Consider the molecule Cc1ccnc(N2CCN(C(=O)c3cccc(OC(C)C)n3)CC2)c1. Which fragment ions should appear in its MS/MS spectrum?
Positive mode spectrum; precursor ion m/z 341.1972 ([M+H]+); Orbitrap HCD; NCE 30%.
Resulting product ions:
299.150 100 C16H19N4O2+
165.066 31 C8H9N2O2+
171.055 25 C10H7N2O+
135.092 21 C8H11N2+
213.066 7 C12H9N2O2+
256.108 6
281.140 4 C16H17N4O+
178.134 4 C10H16N3+
140.034 3
191.081 2 C10H11N2O2+
